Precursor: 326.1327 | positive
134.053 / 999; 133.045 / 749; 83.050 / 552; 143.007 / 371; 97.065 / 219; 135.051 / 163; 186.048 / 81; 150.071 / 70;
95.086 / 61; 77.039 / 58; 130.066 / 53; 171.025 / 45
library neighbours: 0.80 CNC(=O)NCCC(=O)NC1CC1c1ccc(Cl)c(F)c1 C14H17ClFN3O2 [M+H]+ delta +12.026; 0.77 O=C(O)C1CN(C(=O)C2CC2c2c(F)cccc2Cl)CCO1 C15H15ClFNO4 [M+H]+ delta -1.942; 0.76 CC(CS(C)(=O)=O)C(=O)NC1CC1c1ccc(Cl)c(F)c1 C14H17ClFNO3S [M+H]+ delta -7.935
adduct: [M+H]+
formula: C17H21ClFNO2
fragments: 186.048 C9H10ClFN+, 150.071 C9H9FN+, 143.007 C7H5ClF+, 134.053 C9H7F+, 133.045 C9H6F+, 97.065 C6H9O+, 95.086 C7H11+, 83.050 C5H7O+
groups: amide; benzene ring; aryl fluoride; aryl chloride
smiles: CC(C(=O)NC1CC1c1c(F)cccc1Cl)C1CCOCC1
instrument: Bruker timsTOF Pro 2
collision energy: 60 eV
ccs: 174.8
